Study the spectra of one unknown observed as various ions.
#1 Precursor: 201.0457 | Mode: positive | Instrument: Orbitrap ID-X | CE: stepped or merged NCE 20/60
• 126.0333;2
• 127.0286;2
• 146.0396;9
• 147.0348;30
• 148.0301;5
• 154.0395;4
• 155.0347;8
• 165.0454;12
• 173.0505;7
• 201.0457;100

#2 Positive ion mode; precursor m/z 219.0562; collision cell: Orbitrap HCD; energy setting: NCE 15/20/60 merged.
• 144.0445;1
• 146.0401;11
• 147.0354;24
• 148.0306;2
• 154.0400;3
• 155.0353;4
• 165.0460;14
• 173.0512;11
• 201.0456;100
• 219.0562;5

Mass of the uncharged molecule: 218.0490 from 201.0457 as [M+H-H2O]+; 218.0489 from 219.0562 as [M+H]+.
Give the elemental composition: C11H7FN2O2. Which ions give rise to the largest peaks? from the [M+H]+ precursor, 201.0456 C11H6FN2O+, 173.0512 C10H6FN2+. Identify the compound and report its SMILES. n1cccnc1-c1cccc(F)c1C(=O)O. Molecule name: 2-fluoro-6-(pyrimidin-2-yl)benzoic acid.
